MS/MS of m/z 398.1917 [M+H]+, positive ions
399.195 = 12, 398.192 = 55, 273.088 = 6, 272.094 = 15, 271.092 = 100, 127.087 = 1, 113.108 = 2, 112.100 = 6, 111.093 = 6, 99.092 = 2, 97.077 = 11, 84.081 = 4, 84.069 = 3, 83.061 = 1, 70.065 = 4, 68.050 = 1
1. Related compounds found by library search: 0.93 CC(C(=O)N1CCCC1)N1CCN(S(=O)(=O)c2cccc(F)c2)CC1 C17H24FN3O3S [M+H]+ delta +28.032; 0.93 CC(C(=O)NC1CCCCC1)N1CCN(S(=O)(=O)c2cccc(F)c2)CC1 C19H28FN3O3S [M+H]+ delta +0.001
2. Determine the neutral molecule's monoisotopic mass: 397.1835
3. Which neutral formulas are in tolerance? C19H28FN3O3S (+2.2 ppm), C11H24F5N7O3 (-4.2 ppm), C13H29FN7O2PS (+4.8 ppm), C16H30Cl2FN5O (+8.3 ppm); 83 CHNOPSFCl formulas within 10 ppm
4. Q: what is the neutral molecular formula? C19H28FN3O3S
5. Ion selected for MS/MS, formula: C19H29FN3O3S+
6. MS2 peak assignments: 271.092 C12H16FN2O2S+; 112.100 C6H12N2+; 111.093 C6H11N2+; 97.077 C5H9N2+; 84.081 C5H10N+; 70.065 C4H8N+
7. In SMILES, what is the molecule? CC(C(=O)NC1CCCCC1)N1CCN(S(=O)(=O)c2ccccc2F)CC1
8. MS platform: Bruker timsTOF Pro 2
9. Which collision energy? 20/40/60 eV combined
10. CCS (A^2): 201.3
